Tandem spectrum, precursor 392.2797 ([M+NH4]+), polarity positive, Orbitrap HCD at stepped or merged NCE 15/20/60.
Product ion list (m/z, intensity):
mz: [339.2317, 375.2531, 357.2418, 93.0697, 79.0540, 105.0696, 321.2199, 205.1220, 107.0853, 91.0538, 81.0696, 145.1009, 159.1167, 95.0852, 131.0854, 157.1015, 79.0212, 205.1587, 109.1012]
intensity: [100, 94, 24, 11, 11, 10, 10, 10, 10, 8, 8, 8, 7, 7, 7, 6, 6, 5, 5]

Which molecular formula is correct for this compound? C23H34O4. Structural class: Steroid lactones. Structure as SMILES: CC12CCC(O)CC1CCC1C2CCC2(C)C(C3=CC(=O)OC3)CCC12O. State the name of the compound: Uzarigenin.
